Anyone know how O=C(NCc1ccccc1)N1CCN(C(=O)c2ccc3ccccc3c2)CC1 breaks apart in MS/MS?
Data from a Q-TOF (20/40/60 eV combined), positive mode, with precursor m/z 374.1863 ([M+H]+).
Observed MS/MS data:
91.0550,7 C7H7+
127.0553,60 C10H7+
155.0502,100 C11H7O+
241.1343,32 C15H17N2O+
374.1867,3 C23H24N3O2+
Collision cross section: 186.9
